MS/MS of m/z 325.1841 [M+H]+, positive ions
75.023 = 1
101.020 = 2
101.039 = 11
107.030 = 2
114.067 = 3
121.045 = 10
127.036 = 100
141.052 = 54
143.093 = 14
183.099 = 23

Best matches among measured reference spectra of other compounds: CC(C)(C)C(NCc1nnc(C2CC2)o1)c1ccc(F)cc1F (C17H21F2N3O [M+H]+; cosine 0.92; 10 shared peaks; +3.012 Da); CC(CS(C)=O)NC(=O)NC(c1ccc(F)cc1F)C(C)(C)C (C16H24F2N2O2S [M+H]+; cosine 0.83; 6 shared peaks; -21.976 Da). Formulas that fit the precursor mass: C16H22F2N4O (+2.0 ppm), C15H27ClF2N2O (-3.6 ppm), C10H25ClN8O2 (-6.4 ppm), C9H19F3N10 (+6.8 ppm); 27 CHNOPSFCl formulas within 10 ppm. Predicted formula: C16H22F2N4O. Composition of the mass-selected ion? C16H23F2N4O+. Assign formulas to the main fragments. 183.099 C11H13F2+, 143.093 C5H11N4O+, 141.052 C8H7F2+, 127.036 C7H5F2+, 114.067 C4H8N3O+. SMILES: CN(C)c1noc(CNC(c2ccc(F)cc2F)C(C)(C)C)n1. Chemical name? 5-({[1-(2,4-difluorophenyl)-2,2-dimethylpropyl]amino}methyl)-N,N-dimethyl-1,2,4-oxadiazol-3-amine. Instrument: Bruker timsTOF Pro 2. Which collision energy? stepped 20/40/60 eV. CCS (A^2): 176.1.
